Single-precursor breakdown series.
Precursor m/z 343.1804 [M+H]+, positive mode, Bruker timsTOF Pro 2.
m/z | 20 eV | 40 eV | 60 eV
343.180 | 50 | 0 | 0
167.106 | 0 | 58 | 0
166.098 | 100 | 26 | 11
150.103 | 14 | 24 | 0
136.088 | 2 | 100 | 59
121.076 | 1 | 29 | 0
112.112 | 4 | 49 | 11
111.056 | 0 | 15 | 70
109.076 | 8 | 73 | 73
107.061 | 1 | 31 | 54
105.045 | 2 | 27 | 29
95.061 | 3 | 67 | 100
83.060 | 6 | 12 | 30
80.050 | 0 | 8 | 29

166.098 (C8H12N3O+) rules the low-energy spectrum, and 95.061 (C5H7N2+) rules the high-energy one.
Q: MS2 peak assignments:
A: 166.098 C8H12N3O+; 150.103 C8H12N3+; 136.088 C7H10N3+; 121.076 C7H9N2+; 112.112 C7H14N+; 111.056 C5H7N2O+; 109.076 C6H9N2+; 107.061 C6H7N2+
Q: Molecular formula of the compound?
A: C15H26N4O3S
Q: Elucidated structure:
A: CC1CC(C)CN(S(=O)(=O)N2CCOC(c3cnn(C)c3)C2)C1
Q: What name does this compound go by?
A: 4-[(3,5-dimethylpiperidin-1-yl)sulfonyl]-2-(1-methyl-1H-pyrazol-4-yl)morpholine
